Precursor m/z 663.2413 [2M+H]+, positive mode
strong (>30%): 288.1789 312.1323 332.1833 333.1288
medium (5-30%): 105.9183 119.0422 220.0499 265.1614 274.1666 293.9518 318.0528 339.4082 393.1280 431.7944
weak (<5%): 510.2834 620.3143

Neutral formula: C16H17N3O5. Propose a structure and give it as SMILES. O=C(O)C1CCCN1C(=O)CCn1c(=O)[nH]c(=O)c2ccccc21. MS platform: Bruker timsTOF Pro 2. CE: stepped 20/40/60 eV. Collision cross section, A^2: 241.9.
